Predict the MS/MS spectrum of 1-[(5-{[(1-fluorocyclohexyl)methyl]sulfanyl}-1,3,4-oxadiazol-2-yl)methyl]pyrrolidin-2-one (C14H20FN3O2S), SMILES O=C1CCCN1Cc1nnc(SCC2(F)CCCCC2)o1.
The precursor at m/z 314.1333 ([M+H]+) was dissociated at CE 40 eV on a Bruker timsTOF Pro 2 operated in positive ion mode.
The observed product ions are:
**small peaks [below 5%]** 67.0554 [C5H7+], 69.0343 [C4H5O+], 93.0703 [C7H9+]
**mid-size peaks [5-30%]** 70.0663 [C4H8N+], 123.0558 [C6H7N2O+], 126.0556
**big peaks [above 30% of base peak]** 95.0861 [C7H11+], 98.0605 [C5H8NO+]
CCS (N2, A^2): 173.7
